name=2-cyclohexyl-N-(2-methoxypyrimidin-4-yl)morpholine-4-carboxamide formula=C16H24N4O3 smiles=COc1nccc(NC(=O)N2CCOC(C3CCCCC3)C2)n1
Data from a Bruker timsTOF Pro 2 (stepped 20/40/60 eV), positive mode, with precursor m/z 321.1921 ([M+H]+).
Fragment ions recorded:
152.046 100
321.193 74
170.155 33
108.056 18
127.051 9
109.042 8
109.102 8
74.061 3
67.055 3
70.030 3
83.086 3
114.056 2
